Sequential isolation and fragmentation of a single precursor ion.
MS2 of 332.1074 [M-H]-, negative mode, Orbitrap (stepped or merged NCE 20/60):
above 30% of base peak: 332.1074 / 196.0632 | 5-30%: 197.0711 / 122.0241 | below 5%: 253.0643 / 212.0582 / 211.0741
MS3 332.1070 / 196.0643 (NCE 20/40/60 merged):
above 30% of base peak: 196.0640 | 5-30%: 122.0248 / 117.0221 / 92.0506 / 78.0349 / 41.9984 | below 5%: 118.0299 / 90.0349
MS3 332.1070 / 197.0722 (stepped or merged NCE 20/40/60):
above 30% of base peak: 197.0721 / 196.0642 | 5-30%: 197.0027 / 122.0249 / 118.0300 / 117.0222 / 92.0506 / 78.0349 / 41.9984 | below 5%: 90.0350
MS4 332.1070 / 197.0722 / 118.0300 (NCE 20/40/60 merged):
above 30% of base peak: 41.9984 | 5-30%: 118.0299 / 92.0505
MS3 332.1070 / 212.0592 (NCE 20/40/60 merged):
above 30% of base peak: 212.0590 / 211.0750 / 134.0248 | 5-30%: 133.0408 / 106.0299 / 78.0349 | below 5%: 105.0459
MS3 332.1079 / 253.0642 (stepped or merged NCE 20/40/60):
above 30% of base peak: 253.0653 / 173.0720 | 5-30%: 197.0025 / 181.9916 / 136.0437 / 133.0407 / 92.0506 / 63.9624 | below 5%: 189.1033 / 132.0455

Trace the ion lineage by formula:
C16H18N3O3S-, minus C4H10NO2S gives C12H8N2O-
C16H18N3O3S-, minus C4H9NO2S gives C12H9N2O-, minus C5H5N gives C7H4NO-
C16H18N3O3S-, minus C5H5N gives C11H13N2O3S-
Which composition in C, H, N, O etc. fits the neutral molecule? C16H19N3O3S
What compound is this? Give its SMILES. CC(C)(C)NS(=O)(=O)c1ccc(NC(=O)c2ccncc2)cc1
Title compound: N-[4-(tert-butylsulfamoyl)phenyl]pyridine-4-carboxamide
